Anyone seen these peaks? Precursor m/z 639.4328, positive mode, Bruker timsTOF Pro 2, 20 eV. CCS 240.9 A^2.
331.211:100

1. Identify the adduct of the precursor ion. [2M+Na]+
2. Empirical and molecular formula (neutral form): C16H28N4O2
3. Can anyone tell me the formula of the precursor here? C32H56N8NaO4+
4. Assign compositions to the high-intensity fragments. 331.211 C16H28N4NaO2+
